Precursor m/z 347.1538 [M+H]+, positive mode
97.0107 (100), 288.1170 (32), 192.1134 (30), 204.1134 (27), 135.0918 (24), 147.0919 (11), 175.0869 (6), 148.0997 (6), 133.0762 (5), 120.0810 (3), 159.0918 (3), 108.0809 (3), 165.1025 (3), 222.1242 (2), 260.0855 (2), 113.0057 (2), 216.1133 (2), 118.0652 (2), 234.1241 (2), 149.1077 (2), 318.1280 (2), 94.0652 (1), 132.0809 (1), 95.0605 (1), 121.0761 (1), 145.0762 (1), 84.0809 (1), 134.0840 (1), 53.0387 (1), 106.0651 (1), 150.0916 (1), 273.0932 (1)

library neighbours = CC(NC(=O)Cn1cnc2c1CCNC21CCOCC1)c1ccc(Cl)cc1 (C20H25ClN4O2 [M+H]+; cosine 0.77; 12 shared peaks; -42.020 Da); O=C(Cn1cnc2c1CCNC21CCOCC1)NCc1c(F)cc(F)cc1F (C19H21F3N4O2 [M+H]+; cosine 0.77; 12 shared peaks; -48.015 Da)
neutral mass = 346.1463
candidate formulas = C15H16F2N8 (-0.2 ppm), C17H22N4O2S (+0.5 ppm), C13H27FO7S (+1.1 ppm), C14H20F2N4O4 (+3.6 ppm), C15H27N2O3PS (-4.3 ppm); 36 CHNOPSFCl formulas within 5 ppm
formula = C17H22N4O2S
fragments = 288.1170 C15H18N3OS+; 204.1134 C11H14N3O+; 192.1134 C10H14N3O+; 175.0869 C10H11N2O+; 148.0997 C9H12N2+; 147.0919 C9H11N2+; 135.0918 C8H11N2+; 97.0107 C5H5S+
smiles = O=C(CN1CCc2[nH]cnc2C12CCOCC2)NCc1cccs1
instrument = Orbitrap ID-X
collision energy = 60% (normalized)
